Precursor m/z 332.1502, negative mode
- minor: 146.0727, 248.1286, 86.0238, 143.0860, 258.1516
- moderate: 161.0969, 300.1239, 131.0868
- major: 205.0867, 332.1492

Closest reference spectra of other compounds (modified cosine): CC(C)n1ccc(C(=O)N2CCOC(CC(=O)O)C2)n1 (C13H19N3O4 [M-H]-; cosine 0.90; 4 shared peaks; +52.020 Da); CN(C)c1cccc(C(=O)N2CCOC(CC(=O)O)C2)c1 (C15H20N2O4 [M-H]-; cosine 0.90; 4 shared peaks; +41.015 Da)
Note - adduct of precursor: [M-H]-
Candidate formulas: C16H25F2NO2S (+0.2 ppm), C18H23NO5 (-0.4 ppm), C11H26ClF2N5S (+2.8 ppm), C16H20FN5O2 (-7.9 ppm), C18H24ClN3O (-9.9 ppm); 38 CHNOPSFCl formulas within 10 ppm
Top-ranked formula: C18H23NO5
What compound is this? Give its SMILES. COc1cc(C2(C(=O)N3CCOC(CC(=O)O)C3)CC2)ccc1C
Which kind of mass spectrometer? Bruker timsTOF Pro 2
CE: 20 eV
CCS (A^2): 257.0
